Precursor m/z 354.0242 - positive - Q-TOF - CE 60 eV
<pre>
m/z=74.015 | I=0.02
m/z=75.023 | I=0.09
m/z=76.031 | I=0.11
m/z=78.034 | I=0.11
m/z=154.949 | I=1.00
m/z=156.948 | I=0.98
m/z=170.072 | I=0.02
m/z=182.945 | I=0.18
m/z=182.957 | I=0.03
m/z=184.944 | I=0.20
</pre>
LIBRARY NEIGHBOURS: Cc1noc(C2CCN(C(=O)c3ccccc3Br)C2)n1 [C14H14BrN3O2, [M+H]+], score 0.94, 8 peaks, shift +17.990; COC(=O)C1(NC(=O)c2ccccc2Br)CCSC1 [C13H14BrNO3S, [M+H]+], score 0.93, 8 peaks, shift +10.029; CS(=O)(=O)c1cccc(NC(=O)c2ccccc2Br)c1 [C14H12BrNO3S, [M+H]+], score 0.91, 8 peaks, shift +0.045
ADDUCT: [M+H]+
FORMULA: C17H12BrN3O
RDBE: 13
SMILES: O=C(c1cccc(Br)c1)N(c1ccccn1)c1ccccn1
